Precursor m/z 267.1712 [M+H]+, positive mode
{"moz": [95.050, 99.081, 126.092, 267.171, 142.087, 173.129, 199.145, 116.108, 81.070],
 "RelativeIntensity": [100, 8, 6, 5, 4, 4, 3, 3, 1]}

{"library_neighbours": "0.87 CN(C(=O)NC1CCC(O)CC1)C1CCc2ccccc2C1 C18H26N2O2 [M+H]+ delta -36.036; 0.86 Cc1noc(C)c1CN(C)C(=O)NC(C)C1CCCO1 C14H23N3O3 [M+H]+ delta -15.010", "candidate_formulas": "C14H22N2O3 (+3.3 ppm), C8H23N6O2P (+7.2 ppm), C11H26N2O3S (-9.4 ppm); 13 CHNOPSFCl formulas within 10 ppm", "formula": "C14H22N2O3", "fragments": "199.145 C10H19N2O2+; 173.129 C8H17N2O2+; 142.087 C7H12NO2+; 126.092 C7H12NO+; 99.081 C6H11O+; 95.050 C6H7O+", "smiles": "CC(c1ccco1)N(C)C(=O)NCC1CCOCC1", "instrument": "Bruker timsTOF Pro 2", "collision_energy": "stepped 20/40/60 eV", "ccs": "159.6"}
